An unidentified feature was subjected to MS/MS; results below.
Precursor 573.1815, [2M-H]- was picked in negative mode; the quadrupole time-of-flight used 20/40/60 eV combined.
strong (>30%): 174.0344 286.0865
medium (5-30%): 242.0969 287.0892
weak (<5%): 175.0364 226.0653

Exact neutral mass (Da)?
287.0940
What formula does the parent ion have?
C22H33N6O8S2-
Q: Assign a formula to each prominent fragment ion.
286.0865 C11H16N3O4S-; 242.0969 C10H16N3O2S-; 174.0344 C5H8N3O2S-
State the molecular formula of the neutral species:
C11H17N3O4S
Any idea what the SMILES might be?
Cc1nc(S(=O)(=O)NC2(CC(=O)O)CCC2)cn1C
